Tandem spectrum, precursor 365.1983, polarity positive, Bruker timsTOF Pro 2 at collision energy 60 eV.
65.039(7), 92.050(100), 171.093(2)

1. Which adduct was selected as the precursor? [M+H]+
2. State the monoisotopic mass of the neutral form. 364.1899
3. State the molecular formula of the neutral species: C21H24N4O2
4. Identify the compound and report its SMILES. Cc1cccc(C(=O)N2CCC(N(C(=O)c3cccc(C)n3)C3CC3)C2)n1
